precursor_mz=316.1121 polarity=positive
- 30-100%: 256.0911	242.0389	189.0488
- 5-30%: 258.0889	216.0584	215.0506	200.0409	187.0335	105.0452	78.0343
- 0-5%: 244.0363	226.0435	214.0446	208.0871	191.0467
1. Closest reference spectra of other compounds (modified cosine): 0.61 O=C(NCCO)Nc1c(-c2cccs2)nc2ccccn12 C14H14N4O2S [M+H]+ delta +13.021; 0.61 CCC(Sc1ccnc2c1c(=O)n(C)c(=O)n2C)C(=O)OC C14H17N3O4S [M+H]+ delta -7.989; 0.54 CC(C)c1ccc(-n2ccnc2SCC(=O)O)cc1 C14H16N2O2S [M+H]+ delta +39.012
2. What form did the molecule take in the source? [M+H]+
3. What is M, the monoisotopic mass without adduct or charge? 315.1041
4. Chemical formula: C16H17N3O2S
5. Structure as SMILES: CCC(OC)C(=O)Nc1c(-c2cccs2)nc2ccccn12
6. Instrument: Bruker timsTOF Pro 2
7. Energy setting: 40 eV
8. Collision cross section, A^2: 171.1
